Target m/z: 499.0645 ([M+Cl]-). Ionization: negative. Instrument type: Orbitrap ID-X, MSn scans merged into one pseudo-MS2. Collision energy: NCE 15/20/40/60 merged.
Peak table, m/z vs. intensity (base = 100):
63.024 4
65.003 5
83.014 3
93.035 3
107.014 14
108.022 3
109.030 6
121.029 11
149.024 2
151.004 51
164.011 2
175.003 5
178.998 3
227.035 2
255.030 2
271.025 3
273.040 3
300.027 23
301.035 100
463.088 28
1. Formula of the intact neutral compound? C21H20O12
2. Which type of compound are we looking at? Flavonoids
3. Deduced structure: O=c1c(O)c(-c2ccc(O)c(O)c2)oc2cc(OC3OC(CO)C(O)C(O)C3O)cc(O)c12
4. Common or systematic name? Quercimeritrin
